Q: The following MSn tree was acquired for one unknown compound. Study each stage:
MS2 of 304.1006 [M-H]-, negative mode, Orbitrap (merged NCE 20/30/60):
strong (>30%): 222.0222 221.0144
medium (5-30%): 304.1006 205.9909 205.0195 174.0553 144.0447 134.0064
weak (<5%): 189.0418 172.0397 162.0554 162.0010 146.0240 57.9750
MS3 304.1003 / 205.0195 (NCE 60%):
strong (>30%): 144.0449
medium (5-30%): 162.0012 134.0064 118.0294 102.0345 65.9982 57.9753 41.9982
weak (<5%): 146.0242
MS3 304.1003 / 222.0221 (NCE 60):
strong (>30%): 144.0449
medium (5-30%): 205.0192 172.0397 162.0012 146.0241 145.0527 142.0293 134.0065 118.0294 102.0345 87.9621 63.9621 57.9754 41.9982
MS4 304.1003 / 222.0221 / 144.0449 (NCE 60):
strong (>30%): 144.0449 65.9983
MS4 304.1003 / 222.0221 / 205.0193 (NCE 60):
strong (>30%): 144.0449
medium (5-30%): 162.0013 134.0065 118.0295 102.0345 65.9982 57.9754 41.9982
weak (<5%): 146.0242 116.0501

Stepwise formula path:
C16H18NO3S-, minus C6H11O gives C10H7NO2S-
C16H18NO3S-, minus C6H10 gives C10H8NO3S-, minus CH2O2S gives C9H6NO-
C16H18NO3S-, minus C6H10 gives C10H8NO3S-, minus HO gives C10H7NO2S-
What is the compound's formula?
C16H19NO3S
Tentative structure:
Cn1c(=O)c([S+]([O-])C2CCCCC2)c(O)c2ccccc21
Proposed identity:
3-(cyclohexylsulfinyl)-4-hydroxy-1-methyl-2(1H)-quinolinone
